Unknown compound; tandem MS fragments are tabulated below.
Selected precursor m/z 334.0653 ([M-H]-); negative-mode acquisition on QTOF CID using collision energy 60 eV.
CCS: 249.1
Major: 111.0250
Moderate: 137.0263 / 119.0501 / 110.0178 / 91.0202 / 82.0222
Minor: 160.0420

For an [M-H]- ion, the uncharged species has mass 334.0653 + 1.0073 = 335.0726 Da.
We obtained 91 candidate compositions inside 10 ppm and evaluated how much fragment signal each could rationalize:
C10H14F5N3O2S -0.3 ppm, 100%
C17H15ClFNO3 +0.4 ppm, 100%
C18H13N3O2S -0.8 ppm, 100%
C12H12F3N3O5 -1.0 ppm, 100%
C15H11F2N3O4 +2.4 ppm, 100%
Fragment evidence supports C17H15ClFNO3 and C18H13N3O2S equally; accepted formula C17H15ClFNO3 at +0.4 ppm with RDBE 10.
Fragment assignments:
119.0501 C8H7O-, loss of C9H7ClFNO2
111.0250 C6H4FO-, loss of C11H10ClNO2
82.0222 C5H3F-, loss of C12H11ClNO3
Explained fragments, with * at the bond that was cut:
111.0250 *c1c(O)cccc1F
This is 2-[2-(2-chlorophenyl)morpholine-4-carbonyl]-3-fluorophenol (C17H15ClFNO3): O=C(c1c(O)cccc1F)N1CCOC(c2ccccc2Cl)C1
